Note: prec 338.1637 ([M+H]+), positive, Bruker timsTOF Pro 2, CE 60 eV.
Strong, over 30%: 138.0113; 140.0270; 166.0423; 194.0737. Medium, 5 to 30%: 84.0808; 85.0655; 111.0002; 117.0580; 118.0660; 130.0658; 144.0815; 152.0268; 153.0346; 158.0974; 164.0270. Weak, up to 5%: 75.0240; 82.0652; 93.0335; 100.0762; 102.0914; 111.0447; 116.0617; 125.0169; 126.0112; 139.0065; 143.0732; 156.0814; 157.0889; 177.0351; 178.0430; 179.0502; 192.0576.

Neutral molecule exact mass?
337.1557
Which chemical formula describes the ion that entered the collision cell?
C17H25ClN3O2+
Base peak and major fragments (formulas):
194.0737 C11H13ClN+, 166.0423 C9H9ClN+, 158.0974 C11H12N+, 152.0268 C8H7ClN+, 140.0270 C7H7ClN+, 138.0113 C7H5ClN+, 130.0658 C9H8N+, 111.0002 C6H4Cl+
Neutral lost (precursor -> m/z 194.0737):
C6H12N2O2
Elemental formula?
C17H24ClN3O2
Inferred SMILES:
O=C(NC1CCCN(c2ccccc2Cl)C1)N1CCCC1CO
